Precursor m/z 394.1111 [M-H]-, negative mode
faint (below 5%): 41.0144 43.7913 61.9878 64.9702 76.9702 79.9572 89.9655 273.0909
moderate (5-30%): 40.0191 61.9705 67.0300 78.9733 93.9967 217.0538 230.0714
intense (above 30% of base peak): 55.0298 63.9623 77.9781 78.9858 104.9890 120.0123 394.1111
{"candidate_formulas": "C17H22ClN5O2S (+0.3 ppm), C25H18ClN3 (-1.4 ppm), C16H20F3NO7 (-2.1 ppm), C18H14F5N5 (+3.6 ppm); 75 CHNOPSFCl formulas within 5 ppm", "formula": "C17H22ClN5O2S", "precursor_ion": "C17H21ClN5O2S-", "smiles": "CC(NS(C)(=O)=O)c1nnc(N2CC=C(c3cccc(Cl)c3)CC2)n1C", "instrument": "Orbitrap ID-X, MSn scans merged into one pseudo-MS2", "collision_energy": "NCE 20/30/40/60 merged"}
